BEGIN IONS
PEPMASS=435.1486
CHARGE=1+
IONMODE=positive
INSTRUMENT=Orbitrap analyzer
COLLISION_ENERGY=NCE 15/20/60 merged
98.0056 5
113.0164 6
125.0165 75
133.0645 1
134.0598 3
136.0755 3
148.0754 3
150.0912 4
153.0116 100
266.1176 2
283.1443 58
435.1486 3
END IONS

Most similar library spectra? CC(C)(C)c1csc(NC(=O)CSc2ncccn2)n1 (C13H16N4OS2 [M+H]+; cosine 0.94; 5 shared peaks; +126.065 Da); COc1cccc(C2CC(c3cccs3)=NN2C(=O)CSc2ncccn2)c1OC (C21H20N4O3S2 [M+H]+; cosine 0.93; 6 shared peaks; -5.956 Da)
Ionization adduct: [M+H]+
Neutral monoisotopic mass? 434.1413
Elemental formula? C23H22N4O3S
What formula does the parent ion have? C23H23N4O3S+
Write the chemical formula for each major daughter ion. 283.1443 C17H19N2O2+; 153.0116 C6H5N2OS+; 150.0912 C9H12NO+; 125.0165 C5H5N2S+; 113.0164 C4H5N2S+
Molecular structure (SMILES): COc1ccc(C2=NN(C(=O)CSc3ncccn3)C(c3ccc(OC)cc3)C2)cc1
